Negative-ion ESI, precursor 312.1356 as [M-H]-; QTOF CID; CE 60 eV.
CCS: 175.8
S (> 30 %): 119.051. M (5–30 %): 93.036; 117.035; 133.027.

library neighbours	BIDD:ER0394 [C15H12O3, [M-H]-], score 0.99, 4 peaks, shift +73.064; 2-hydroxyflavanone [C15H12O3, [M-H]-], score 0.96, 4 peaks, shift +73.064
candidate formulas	C17H19N3O3 (+0.8 ppm), C14H23ClF3NO (+2.7 ppm), C17H22ClF2N (+6.4 ppm); 36 CHNOPSFCl formulas within 10 ppm
formula	C17H19N3O3
fragments	119.051 C8H7O-, 117.035 C8H5O-, 93.036 C6H5O-
groups	amide; benzene ring; pyrazole
smiles	Cn1cc(C2OCCC2NC(=O)C2COc3ccccc32)cn1
